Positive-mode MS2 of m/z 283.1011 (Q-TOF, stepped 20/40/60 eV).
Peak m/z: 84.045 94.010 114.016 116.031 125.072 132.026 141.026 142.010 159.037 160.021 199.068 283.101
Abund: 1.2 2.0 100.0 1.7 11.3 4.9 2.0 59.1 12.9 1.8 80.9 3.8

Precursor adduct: [M+H]+. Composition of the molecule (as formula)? C12H12F2N4O2. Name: 3,5-difluoro-N-[2-(3-methyl-1,2,4-oxadiazol-5-yl)propan-2-yl]pyridine-2-carboxamide. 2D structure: Cc1noc(C(C)(C)NC(=O)c2ncc(F)cc2F)n1.
